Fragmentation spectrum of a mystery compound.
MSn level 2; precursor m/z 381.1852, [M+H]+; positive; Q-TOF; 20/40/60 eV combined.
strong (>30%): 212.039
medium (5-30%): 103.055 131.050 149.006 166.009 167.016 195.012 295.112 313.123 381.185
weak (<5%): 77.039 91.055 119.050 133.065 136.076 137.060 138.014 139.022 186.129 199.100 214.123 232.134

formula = C19H28N2O4S
name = 5-[4-(cyclopentyloxy)piperidine-1-carbonyl]-2,3-dimethylbenzene-1-sulfonamide
smiles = Cc1cc(C(=O)N2CCC(OC3CCCC3)CC2)cc(S(N)(=O)=O)c1C
